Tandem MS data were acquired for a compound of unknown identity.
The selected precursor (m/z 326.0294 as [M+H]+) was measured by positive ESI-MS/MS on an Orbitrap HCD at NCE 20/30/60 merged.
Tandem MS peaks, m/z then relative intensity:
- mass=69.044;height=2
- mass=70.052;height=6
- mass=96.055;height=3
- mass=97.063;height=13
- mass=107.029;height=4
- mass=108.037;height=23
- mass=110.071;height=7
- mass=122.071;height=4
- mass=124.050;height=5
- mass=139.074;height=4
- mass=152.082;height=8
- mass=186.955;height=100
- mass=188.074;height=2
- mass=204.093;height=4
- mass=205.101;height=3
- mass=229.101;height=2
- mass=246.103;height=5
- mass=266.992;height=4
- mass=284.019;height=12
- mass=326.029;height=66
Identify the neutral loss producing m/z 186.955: C6H9N3O
Elemental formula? C13H13BrFN3O
How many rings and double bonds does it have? 8
Inferred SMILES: CC(=O)N(Cc1cc(F)ccc1Br)c1cnn(C)c1
